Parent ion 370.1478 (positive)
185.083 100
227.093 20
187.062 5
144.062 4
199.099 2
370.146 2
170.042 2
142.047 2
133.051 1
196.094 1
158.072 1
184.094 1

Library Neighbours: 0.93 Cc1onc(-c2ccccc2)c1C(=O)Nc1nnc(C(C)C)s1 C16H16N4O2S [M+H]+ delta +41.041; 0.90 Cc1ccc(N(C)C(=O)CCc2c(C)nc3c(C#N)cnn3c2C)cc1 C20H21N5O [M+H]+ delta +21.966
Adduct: [M+H]+
Neutral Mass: 369.1401
Formula: C19H17F2N5O
Precursor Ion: C19H18F2N5O+
Rdbe: 13
Smiles: Cc1nc2c(C#N)cnn2c(C)c1CCC(=O)N(C)c1cc(F)ccc1F
Instrument: Bruker timsTOF Pro 2
Collision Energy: 40 eV
Ccs: 187.4
